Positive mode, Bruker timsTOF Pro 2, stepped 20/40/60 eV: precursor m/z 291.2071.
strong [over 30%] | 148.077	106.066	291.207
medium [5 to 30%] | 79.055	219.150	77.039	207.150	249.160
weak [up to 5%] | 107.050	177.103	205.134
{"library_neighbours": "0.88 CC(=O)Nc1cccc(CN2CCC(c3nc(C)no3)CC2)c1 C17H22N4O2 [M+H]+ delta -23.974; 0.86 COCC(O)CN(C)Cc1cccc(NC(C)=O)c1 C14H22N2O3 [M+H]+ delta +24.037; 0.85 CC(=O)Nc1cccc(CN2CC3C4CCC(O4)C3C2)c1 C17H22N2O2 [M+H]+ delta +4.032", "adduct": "[M+H]+", "candidate_formulas": "C17H26N2O2 (+1.4 ppm), C15H31O3P (-4.3 ppm), C10H23FN8O (+6.7 ppm); 8 CHNOPSFCl formulas within 10 ppm", "formula": "C17H26N2O2", "fragments": "249.160 C14H21N2O2+; 219.150 C13H19N2O+; 207.150 C12H19N2O+; 148.077 C9H10NO+; 107.050 C7H7O+; 106.066 C7H8N+; 79.055 C6H7+; 77.039 C6H5+", "smiles": "CC(=O)Nc1cccc(CN(C(C)C)C2CCOCC2)c1", "name": "N-(3-{[(oxan-4-yl)(propan-2-yl)amino]methyl}phenyl)acetamide"}
